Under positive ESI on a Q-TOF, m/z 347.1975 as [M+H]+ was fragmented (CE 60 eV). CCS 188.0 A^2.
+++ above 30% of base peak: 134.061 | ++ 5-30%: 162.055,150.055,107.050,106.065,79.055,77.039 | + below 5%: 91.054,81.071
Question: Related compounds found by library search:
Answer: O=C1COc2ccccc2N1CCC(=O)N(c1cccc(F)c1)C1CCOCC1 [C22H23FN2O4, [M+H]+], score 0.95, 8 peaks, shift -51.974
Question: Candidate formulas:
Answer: C19H26N2O4 (+2.8 ppm), C17H28F2N2OS (+3.4 ppm), C15H30F3O3P (+5.1 ppm), C12H23FN8O3 (+7.2 ppm); 39 CHNOPSFCl formulas within 10 ppm
Question: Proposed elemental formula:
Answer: C19H26N2O4
Question: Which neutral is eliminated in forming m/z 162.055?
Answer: C10H19NO2
Question: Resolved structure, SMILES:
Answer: C1(C(C)C)CC(NC(=O)CCN2C(=O)COc3ccccc32)CCO1
